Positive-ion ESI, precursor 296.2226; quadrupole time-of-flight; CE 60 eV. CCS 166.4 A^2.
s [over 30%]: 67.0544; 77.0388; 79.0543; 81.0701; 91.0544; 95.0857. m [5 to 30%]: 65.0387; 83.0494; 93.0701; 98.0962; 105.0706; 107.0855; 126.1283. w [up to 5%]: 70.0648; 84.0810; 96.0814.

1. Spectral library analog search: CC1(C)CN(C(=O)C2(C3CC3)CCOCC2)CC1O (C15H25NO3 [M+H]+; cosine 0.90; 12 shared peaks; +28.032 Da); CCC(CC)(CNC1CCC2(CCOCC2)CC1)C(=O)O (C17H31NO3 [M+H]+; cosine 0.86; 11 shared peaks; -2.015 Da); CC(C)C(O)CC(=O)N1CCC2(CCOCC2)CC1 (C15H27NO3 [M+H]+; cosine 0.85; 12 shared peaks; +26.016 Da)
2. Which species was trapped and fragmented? [M+H]+
3. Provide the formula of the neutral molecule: C17H29NO3
4. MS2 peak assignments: 95.0857 C7H11+; 93.0701 C7H9+; 91.0544 C7H7+; 83.0494 C5H7O+; 81.0701 C6H9+; 79.0543 C6H7+; 77.0388 C6H5+; 67.0544 C5H7+
5. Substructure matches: amide, alcohol, piperidine
6. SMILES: CCC1(CO)CCCN(C(=O)C2(C3CC3)CCOCC2)C1
